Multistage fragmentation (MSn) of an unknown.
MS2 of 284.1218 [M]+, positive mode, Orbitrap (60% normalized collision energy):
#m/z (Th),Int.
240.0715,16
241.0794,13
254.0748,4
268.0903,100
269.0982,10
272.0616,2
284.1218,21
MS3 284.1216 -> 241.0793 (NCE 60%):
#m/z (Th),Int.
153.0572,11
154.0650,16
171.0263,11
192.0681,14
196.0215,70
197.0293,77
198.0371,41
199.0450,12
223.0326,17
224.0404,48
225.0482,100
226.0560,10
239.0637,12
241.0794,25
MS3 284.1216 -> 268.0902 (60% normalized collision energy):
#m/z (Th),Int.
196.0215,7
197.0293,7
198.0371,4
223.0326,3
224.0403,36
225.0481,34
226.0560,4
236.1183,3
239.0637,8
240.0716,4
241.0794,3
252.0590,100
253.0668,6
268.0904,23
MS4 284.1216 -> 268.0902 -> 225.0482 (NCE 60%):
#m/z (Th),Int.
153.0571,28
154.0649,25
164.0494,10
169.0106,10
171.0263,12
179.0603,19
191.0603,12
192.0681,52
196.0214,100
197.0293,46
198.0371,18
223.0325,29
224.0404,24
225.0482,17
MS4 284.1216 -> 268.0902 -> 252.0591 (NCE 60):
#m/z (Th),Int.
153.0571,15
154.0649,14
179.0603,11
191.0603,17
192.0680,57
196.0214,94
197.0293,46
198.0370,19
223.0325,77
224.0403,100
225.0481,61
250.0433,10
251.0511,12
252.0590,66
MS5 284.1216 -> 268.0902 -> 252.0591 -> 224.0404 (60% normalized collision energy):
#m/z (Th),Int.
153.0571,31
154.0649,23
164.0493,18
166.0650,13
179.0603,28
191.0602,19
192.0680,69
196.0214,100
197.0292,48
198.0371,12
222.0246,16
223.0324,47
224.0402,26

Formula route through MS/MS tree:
C16H18N3S+ -(C2H5N)-> C14H13N2S+
C16H18N3S+ -(CH4)-> C15H14N3S+ -(C2H5N)-> C13H9N2S+
C16H18N3S+ -(CH4)-> C15H14N3S+ -(CH4)-> C14H10N3S+ -(CH2N)-> C13H8N2S+
FORMULA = C16H18N3S+
CLASS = Organoheterocyclic compounds / Benzothiazines
SMILES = c12cc(N(C)C)ccc1nc1ccc(=[N+](C)C)cc-1s2
